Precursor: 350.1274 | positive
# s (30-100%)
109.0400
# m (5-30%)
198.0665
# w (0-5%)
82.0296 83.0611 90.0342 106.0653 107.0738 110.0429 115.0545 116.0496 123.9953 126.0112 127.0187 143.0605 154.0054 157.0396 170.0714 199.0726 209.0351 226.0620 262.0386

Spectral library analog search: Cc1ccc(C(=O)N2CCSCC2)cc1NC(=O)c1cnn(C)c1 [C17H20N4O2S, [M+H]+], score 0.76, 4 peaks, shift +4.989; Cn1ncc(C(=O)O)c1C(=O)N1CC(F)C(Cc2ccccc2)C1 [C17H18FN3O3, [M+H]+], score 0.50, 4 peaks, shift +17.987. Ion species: [M+H]+. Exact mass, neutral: 349.1193. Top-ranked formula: C17H20ClN3O3. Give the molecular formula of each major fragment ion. 198.0665 C11H8N3O+, 109.0400 C5H5N2O+. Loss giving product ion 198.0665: C6H13ClO2. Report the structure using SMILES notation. COC(=O)c1cccc(NC(=O)c2cnn(CC(C)C)c2C)c1Cl. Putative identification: methyl 2-chloro-3-[5-methyl-1-(2-methylpropyl)-1H-pyrazole-4-amido]benzoate. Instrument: Bruker timsTOF Pro 2. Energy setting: 60 eV. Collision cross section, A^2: 185.4.
